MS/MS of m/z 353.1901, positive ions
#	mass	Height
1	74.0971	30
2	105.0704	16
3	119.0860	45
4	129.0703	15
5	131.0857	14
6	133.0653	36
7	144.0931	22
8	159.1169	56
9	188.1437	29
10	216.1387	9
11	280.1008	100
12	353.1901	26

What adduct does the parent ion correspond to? [M+H]+
Candidate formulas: C18H28N2O3S (+2.2 ppm), C15H26F6O2 (-2.5 ppm), C18H31ClF2S (+7.1 ppm); 46 CHNOPSFCl formulas within 10 ppm
Molecular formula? C18H28N2O3S
Looking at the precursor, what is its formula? C18H29N2O3S+
Give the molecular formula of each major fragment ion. 280.1008 C14H18NO3S+; 188.1437 C13H18N+; 159.1169 C12H15+; 119.0860 C9H11+; 74.0971 C4H12N+
Structural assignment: CCN(CC)S(=O)(=O)CC(=O)N1CCC(c2ccc(C)cc2C)C1
Instrument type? Bruker timsTOF Pro 2
Which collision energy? 20/40/60 eV combined
Collision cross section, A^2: 189.2
